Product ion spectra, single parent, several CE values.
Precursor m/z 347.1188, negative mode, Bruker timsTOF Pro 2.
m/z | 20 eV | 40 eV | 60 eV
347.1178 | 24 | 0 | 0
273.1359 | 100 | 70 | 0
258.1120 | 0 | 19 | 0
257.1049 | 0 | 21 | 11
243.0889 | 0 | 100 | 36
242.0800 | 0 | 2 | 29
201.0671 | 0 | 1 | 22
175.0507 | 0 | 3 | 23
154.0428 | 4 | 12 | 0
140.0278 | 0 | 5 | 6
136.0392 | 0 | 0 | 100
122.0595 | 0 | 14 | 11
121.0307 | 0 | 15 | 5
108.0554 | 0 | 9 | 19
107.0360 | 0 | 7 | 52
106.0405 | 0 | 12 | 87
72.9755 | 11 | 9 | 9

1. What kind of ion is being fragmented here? [M-H]-
2. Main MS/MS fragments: 154.0428 C6H8N3S-, 122.0595 C7H8NO-, 108.0554 C5H6N3-, 106.0405 C5H4N3-, 72.9755 C2HOS-
3. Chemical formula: C16H20N4O3S
4. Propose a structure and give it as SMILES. COc1ccc(CNC(=O)CSc2nc(C)cc(N)n2)cc1OC
5. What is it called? 2-[(4-amino-6-methylpyrimidin-2-yl)sulfanyl]-N-[(3,4-dimethoxyphenyl)methyl]acetamide
